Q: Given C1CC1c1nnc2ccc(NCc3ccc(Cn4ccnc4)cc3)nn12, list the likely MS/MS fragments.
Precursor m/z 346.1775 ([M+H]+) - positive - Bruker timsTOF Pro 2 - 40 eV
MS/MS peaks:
- 91.0546 (100)
- 171.0923 (31)
- 176.0938 (95)
- 188.0933 (3)
- 317.1500 (2)
- 346.1775 (7)
